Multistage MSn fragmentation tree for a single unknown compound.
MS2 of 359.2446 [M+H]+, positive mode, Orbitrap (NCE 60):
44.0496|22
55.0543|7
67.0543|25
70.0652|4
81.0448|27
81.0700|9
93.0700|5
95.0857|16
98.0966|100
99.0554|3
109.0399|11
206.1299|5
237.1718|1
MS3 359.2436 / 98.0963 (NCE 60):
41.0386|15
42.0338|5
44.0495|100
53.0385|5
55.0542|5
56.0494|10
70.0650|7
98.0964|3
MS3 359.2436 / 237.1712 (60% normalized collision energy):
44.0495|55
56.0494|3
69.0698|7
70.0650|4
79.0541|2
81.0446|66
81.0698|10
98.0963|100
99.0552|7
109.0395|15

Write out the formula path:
C20H31N4O2+, minus C14H19N3O2 gives C6H12N+
C20H31N4O2+, minus C8H10O gives C12H21N4O+
FORMULA	C20H30N4O2
SMILES	C1(N(C)C(=O)C2CC3(CCC3)C2)CCCN(C(=O)Cc2ccn[nH]2)CC1
